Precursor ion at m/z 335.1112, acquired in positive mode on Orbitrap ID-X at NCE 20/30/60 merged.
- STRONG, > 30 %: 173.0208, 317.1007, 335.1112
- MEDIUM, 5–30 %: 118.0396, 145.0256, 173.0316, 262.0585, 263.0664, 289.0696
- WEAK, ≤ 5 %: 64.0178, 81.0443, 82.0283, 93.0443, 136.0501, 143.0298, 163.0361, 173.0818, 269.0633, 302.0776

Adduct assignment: [M+H]+. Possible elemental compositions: C16H13F3N4O (-0.7 ppm), C13H14N6O5 (+4.1 ppm), C12H15N8O2P (-4.9 ppm); 43 CHNOPSFCl formulas within 5 ppm. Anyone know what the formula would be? C16H13F3N4O. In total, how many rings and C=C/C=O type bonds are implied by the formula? 11. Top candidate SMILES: c1cc(C(F)(F)F)ccc1C(=O)Nc1cccn2nc(CC)nc12. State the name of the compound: N-{2-ETHYL-[1,2,4]TRIAZOLO[1,5-A]PYRIDIN-8-YL}-4-(TRIFLUOROMETHYL)BENZAMIDE.
